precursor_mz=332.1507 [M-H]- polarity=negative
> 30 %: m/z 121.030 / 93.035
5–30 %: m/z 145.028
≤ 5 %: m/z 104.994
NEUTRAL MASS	333.1576
FORMULA	C18H23NO5
FRAGMENTS	145.028 C9H5O2-; 121.030 C7H5O2-; 93.035 C6H5O-
SMILES	O=C(O)C1CCCC(C(=O)NCCc2ccc3c(c2)OCCO3)C1
INSTRUMENT	Bruker timsTOF Pro 2
COLLISION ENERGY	60 eV
CCS	183.2
